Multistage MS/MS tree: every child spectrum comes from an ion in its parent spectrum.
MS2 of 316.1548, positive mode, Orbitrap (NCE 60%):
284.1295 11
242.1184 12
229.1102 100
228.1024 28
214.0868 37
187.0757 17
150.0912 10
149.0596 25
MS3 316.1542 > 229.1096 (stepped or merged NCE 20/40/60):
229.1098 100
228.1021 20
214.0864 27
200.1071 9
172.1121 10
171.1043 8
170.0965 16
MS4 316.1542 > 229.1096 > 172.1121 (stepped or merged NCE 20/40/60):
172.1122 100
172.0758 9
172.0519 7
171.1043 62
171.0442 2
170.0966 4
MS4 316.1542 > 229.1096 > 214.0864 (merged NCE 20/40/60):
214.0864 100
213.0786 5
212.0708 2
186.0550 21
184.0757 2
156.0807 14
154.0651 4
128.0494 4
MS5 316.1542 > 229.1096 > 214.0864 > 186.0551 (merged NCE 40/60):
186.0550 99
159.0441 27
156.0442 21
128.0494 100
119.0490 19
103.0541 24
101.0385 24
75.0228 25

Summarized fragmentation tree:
C18H22NO4+ -(C4H7O2)-> C14H15NO2+ -(C2HO2)-> C12H14N+
C18H22NO4+ -(C4H7O2)-> C14H15NO2+ -(CH3)-> C13H12NO2+ -(C2H4)-> C11H8NO2+
Q: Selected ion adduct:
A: [M+H]+
Q: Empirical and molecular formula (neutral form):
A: C18H21NO4
Q: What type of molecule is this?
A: Alkaloids and derivatives / Cephalotaxus alkaloids
Q: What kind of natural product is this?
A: Alkaloids / Tyrosine alkaloids
Q: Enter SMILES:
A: COC1=CC23CCCN2CCc2cc4c(cc2C3C1O)OCO4
Q: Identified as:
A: Cephalotaxine
Q: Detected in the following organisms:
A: Cephalotaxus harringtonia, Cephalotaxus fortunei and others
